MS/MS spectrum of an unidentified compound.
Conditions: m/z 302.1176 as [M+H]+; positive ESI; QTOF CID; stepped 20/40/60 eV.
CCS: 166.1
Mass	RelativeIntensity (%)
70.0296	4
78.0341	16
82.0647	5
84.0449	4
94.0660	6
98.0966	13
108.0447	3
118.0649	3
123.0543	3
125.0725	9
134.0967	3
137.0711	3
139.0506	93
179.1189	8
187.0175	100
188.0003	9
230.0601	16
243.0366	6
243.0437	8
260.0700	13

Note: [M+H]+ assumed; M = 302.1176 - 1.0073 = 301.1103 Da.
42 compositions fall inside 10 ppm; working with C12H19N3O4S (+2.3 ppm; RDBE 5).
Going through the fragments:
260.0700 C9H14N3O4S+, loss of C3H6
243.0437 C9H11N2O4S+, loss of C3H9N
230.0601 C8H12N3O3S+, loss of C4H8O
187.0175 C6H7N2O3S+, loss of C6H13NO
125.0725 C6H9N2O+, loss of C6H11NO3S
98.0966 C6H12N+, loss of C6H8N2O4S
78.0341 C5H4N+, loss of C7H16N2O4S
Fragmentation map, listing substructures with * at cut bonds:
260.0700 *C(*)N(CCO)S(=O)(=O)c1cc(C(N)=O)n(C)c1
230.0601 *CCN(*)S(=O)(=O)c1cc(C(N)=O)n(C)c1
187.0175 *S(=O)(=O)c1cc(C(N)=O)n(C)c1
125.0725 *c1cc(C(N)=O)n(C)c1
Result: 4-[cyclobutyl(2-hydroxyethyl)sulfamoyl]-1-methyl-1H-pyrrole-2-carboxamide | C12H19N3O4S | C(CO)N(C1CCC1)S(=O)(=O)c1cc(C(N)=O)n(C)c1
